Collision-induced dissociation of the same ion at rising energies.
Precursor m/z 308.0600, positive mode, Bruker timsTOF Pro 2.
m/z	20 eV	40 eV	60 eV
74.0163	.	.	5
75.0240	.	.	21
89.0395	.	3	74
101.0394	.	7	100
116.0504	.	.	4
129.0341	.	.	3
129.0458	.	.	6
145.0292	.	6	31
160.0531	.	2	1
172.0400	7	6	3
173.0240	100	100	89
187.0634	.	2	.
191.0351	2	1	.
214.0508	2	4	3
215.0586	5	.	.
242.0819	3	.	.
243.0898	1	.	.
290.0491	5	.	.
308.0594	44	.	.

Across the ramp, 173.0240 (C10H5O3+) is the base peak at the low end and 101.0394 (C8H5+) at the high end.
1. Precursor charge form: [M+H]+
2. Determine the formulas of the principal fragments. 173.0240 C10H5O3+, 145.0292 C9H5O2+, 101.0394 C8H5+
3. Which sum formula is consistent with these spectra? C14H13NO5S
4. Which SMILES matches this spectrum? O=C(NC1CCS(=O)(=O)C1)c1cc2ccccc2oc1=O
